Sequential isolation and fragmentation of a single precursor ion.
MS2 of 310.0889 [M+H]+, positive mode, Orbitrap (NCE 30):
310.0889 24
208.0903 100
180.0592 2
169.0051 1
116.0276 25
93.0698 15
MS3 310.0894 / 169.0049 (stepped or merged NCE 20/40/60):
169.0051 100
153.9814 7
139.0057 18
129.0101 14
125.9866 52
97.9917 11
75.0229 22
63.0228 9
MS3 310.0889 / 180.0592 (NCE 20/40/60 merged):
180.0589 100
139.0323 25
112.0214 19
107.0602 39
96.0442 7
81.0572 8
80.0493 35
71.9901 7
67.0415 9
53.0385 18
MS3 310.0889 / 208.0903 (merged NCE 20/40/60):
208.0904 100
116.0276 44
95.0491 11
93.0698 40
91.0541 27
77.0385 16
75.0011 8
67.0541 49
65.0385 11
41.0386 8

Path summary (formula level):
C13H17ClN5S+, minus C5H7ClN2 gives C8H10N3S+
C13H17ClN5S+, minus C3H3ClN2 gives C10H14N3S+
1. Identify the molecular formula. C13H16ClN5S
2. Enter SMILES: Cc1nsc(N2C3CCC2CC(n2cc(Cl)cn2)C3)n1
